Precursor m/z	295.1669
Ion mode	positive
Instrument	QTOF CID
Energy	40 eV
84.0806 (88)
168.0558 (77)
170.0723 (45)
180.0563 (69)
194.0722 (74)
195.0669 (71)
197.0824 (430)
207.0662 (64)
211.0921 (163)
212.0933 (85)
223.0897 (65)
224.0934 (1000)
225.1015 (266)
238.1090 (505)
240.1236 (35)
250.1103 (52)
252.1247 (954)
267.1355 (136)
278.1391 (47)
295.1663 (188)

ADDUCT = [M+H]+
FORMULA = C16H18N6
GROUPS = secondary amine; benzene ring; pyrazole; pyrimidine
SMILES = c1ccc(-n2ncc3c(N4CCCNCC4)ncnc32)cc1
NAME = 1-{1-phenyl-1H-pyrazolo[3,4-d]pyrimidin-4-yl}-1,4-diazepane
